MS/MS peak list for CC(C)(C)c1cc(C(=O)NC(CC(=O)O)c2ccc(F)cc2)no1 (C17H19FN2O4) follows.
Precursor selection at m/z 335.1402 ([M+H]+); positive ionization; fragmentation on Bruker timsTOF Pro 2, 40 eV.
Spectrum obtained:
152.071 999
125.040 765
196.000 270
97.045 238
169.095 86
279.038 76
283.062 44
197.995 36
275.121 30
279.030 27
121.044 23
